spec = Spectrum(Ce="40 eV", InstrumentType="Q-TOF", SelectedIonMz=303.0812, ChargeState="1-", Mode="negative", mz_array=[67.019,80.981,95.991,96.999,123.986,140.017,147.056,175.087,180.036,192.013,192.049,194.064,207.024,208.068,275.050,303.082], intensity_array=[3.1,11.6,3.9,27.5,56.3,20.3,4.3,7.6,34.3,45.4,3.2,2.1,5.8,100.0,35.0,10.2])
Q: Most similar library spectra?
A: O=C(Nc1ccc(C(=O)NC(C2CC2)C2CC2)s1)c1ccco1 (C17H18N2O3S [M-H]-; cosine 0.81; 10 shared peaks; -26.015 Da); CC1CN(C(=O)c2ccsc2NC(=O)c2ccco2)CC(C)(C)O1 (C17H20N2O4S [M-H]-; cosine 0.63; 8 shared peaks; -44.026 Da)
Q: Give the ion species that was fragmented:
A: [M-H]-
Q: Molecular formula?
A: C15H16N2O3S
Q: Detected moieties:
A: amide, furan, thiophene
Q: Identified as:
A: N-{5-[(cyclobutylmethyl)carbamoyl]thiophen-2-yl}furan-2-carboxamide
Q: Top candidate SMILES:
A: O=C(Nc1ccc(C(=O)NCC2CCC2)s1)c1ccco1
